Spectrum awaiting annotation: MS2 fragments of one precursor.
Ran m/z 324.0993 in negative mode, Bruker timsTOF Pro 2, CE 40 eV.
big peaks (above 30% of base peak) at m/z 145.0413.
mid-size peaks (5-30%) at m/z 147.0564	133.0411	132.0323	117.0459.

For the [M-H]- case the neutral comes to 324.0993 + 1.0073 = 325.1066 Da.
formula_candidates=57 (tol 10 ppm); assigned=C17H15N3O4; error=+1.0 ppm; rdbe=12
So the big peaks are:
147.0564 C8H7N2O-, loss of C9H7NO3
145.0413 C8H5N2O-, loss of C9H9NO3
133.0411 C7H5N2O-, loss of C10H9NO3
117.0459 C7H5N2-, loss of C10H9NO4
Fragment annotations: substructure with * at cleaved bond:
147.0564 *Cn1c(=O)[nH]c2ccccc21
145.0413 *Cn1c(=O)[nH]c2ccccc21
133.0411 *n1c(=O)[nH]c2ccccc21
It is 4-{[2-(2-oxo-2,3-dihydro-1H-1,3-benzodiazol-1-yl)acetamido]methyl}benzoic acid, C17H15N3O4; SMILES string O=C(Cn1c(=O)[nH]c2ccccc21)NCc1ccc(C(=O)O)cc1.
Similar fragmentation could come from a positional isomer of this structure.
